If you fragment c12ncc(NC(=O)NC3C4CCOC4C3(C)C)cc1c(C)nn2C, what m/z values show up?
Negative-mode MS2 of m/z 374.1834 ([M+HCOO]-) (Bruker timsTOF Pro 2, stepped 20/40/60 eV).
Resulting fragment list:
328.178:999[C17H22N5O2-] 161.083:972[C8H9N4-] 146.060:329 120.056:71 105.033:90[C7H5O-]
